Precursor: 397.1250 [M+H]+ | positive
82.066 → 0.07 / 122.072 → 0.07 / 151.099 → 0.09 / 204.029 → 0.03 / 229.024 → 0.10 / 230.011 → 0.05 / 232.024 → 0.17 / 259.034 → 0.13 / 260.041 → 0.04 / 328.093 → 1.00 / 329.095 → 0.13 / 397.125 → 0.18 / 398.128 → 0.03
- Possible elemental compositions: C19H17FN6OS (+2.2 ppm), C12H25N6O3PS2 (+2.5 ppm), C23H22Cl2N2 (+4.3 ppm), C12H20F4N2O8 (+5.4 ppm), C17H21ClN4O5 (-5.9 ppm); 178 CHNOPSFCl formulas within 10 ppm
- Determine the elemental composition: C19H17FN6OS
- Assign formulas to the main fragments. 328.093 C17H15FN3OS+, 259.034 C13H8FN2OS+, 229.024 C12H6FN2S+
- Can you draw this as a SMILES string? O=c1[nH]c(CN2CCCC2c2ncn[nH]2)nc2cc(-c3ccc(F)cc3)sc12
- Instrument: Bruker timsTOF Pro 2
- Collision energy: stepped 20/40/60 eV
- Collision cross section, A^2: 197.0
